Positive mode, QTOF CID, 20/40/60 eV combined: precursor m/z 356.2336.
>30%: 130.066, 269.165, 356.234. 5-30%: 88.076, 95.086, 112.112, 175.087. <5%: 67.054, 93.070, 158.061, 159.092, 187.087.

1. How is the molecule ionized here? [M+H]+
2. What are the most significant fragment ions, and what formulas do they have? 269.165 C17H21N2O+; 130.066 C9H8N+; 112.112 C7H14N+
3. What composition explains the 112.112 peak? C7H14N+
4. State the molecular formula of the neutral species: C21H29N3O2
5. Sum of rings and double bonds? 9
6. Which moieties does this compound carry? amide, tertiary amine, benzene ring, indole, morpholine
7. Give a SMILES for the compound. O=C(Cc1c[nH]c2ccccc12)NCC1(N2CCOCC2)CCCCC1
8. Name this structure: 2-(1H-indol-3-yl)-N-{[1-(morpholin-4-yl)cyclohexyl]methyl}acetamide
